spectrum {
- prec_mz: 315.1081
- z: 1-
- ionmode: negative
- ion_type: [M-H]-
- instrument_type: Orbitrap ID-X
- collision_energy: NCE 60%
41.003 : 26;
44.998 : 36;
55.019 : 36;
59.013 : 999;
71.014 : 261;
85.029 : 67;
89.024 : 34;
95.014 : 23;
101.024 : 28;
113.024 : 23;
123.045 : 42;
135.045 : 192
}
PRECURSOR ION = C14H19O8-
NEUTRAL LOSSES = C6H12O6 (a hexose) to 135.045
DIAGNOSTIC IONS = 113.024 = hexuronic-acid or hexose ring fragment, 59.013 = acetate or sugar cross-ring ion
FORMULA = C14H20O8
GROUPS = phenol, alcohol, glycoside, benzene ring
NAME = dopaol beta-D-glucoside
SMILES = OCC1OC(OCCc2ccc(O)c(O)c2)C(O)C(O)C1O
REPORTED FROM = Sargentodoxa cuneata, Marchantia polymorpha, among others
